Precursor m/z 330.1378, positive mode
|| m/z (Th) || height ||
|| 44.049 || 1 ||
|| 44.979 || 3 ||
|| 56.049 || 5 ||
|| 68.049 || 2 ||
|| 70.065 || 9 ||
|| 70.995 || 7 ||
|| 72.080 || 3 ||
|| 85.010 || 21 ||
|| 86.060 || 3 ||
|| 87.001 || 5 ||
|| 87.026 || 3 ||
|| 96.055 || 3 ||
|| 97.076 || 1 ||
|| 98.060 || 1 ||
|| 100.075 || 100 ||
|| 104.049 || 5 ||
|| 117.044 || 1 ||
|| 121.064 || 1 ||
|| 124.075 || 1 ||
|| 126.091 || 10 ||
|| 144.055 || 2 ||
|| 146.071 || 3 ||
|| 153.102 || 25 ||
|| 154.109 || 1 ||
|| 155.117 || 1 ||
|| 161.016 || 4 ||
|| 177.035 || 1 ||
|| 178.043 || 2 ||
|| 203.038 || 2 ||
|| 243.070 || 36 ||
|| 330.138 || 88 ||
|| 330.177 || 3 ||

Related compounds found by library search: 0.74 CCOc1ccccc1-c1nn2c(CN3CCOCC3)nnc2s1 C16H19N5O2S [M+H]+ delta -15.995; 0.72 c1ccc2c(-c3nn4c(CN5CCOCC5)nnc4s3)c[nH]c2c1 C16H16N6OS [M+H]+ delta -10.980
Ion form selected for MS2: [M+H]+
What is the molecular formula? C16H19N5OS
Calculated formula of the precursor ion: C16H20N5OS+
Losses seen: C4H9NO (morpholine) to 243.070
Deduced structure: c1ccc(-c2nnc3sc(CCCN4CCOCC4)nn23)cc1
Instrument: Orbitrap ID-X
Energy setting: merged NCE 20/30/60
